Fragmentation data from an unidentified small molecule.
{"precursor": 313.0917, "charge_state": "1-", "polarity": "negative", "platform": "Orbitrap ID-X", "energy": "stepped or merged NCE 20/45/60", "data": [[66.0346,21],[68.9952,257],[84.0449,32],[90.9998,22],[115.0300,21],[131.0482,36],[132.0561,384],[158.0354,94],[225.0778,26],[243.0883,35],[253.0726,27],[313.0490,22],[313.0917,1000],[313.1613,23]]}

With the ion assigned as [M-H]-, the free molecule has mass 313.0917 + 1.0073 = 314.0990.
29 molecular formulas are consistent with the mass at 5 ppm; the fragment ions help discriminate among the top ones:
C13H13F3N4O2 -0.3 ppm, 97%
C11H10N10O2 +0.5 ppm, 62%
C16H12F2N4O +3.4 ppm, 67%
C9H15N8O3P -4.8 ppm, 71%
Assigning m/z 68.9952 as CF3- works for C13H13F3N4O2; the same peak has no subformula in C9H15N8O3P.
Fragment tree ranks C13H13F3N4O2 first (-0.3 ppm, RDBE 8).
Which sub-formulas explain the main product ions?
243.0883 C12H11N4O2-, loss of CHF3
158.0354 C8H4N3O-, loss of C5H8F3NO
132.0561 C7H6N3-, loss of C6H6F3NO2
131.0482 C7H5N3-, loss of C6H7F3NO2
68.9952 CF3-, loss of C12H12N4O2
Matched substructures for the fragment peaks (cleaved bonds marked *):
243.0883 *C1CN(C(=O)c2cnn3ccc(N)cc23)CCO1
158.0354 *C(=O)c1cnn2ccc(N)cc12
132.0561 *c1cnn2ccc(N)cc12
131.0482 *c1cnn2ccc(N)cc12
These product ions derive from Nc1ccn2ncc(C(=O)N3CCOC(C(F)(F)F)C3)c2c1, molecular formula C13H13F3N4O2.
